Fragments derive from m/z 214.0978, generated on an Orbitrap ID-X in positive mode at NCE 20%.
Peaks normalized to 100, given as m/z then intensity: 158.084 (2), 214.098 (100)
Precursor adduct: [M+H]+. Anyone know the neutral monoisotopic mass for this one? 213.0902. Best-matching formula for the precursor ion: C12H12N3O+. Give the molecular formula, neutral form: C12H11N3O. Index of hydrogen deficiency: 9. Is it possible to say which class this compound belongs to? Pyrrolopyridines. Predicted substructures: lactam; pyridine. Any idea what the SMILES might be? O=C1NCCc2[nH]c(-c3ccncc3)cc21.
